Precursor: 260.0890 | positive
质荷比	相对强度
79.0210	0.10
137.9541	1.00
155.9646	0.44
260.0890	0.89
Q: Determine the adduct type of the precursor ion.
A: [M+Na]+
Q: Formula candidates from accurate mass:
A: C10H17F2NOS (-0.5 ppm), C12H15NO4 (-1.4 ppm), C6H16N5O3P (+3.0 ppm), C13H16FNS (+4.3 ppm); 5 CHNOPSFCl formulas within 5 ppm
Q: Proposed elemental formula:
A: C12H15NO4
Q: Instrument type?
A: Orbitrap ID-X
Q: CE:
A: 30% (normalized)
